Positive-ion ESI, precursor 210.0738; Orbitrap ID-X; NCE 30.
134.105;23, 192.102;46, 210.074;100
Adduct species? [M+Na]+. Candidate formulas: C8H13NO4 (+0.6 ppm). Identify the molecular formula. C8H13NO4.
